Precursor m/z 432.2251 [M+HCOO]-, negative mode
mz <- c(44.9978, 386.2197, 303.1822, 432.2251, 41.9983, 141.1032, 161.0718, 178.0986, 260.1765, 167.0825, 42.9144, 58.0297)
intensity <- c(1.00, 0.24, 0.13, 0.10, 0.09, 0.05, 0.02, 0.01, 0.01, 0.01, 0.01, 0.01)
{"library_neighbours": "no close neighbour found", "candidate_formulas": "C20H29N5O3 (-0.4 ppm), C15H30ClN9O (+1.8 ppm), C17H30FN5O4 (-3.3 ppm), C17H35F2NO4S (+3.6 ppm); 23 CHNOPSFCl formulas within 5 ppm", "formula": "C20H29N5O3", "fragments": "386.2197 C20H28N5O3-, 303.1822 C16H23N4O2-, 41.9983 CNO-", "neutral_losses": "CH2O2 (formic acid from the adduct) to 386.2197", "groups": "amide; lactam; piperidine; imidazole", "smiles": "Cn1cncc1C1C(C(=O)N2CCCC(CC(N)=O)C2)CCC(=O)N1C1CC1", "instrument": "Orbitrap ID-X, MSn scans merged into one pseudo-MS2", "collision_energy": "stepped or merged NCE 15/20/40/60"}
